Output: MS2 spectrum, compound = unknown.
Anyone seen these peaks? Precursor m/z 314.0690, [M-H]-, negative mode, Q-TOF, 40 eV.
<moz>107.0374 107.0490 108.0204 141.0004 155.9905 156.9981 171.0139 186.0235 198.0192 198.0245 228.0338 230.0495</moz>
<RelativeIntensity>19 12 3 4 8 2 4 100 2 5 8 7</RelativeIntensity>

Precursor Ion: C13H16NO6S-
Fragments: 141.0004 C6H5O2S-, 107.0490 C7H7O-, 107.0374 C6H5NO-
Formula: C13H17NO6S
Smiles: COc1ccccc1S(=O)(=O)N1CCOC(CC(=O)O)C1
